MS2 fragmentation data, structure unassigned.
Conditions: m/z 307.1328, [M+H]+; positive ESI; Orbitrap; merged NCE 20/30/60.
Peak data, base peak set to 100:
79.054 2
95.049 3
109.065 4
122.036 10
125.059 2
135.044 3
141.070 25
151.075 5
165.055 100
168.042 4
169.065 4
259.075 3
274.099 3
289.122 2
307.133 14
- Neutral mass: 306.1256
- What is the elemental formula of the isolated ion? C20H19O3+
- Which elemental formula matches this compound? C20H18O3
- Which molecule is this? 1-(2,4-dimethoxyphenyl)-2-(2-naphthyl)ethanone
- Putative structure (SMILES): COc1ccc(C(=O)Cc2ccc3ccccc3c2)c(OC)c1
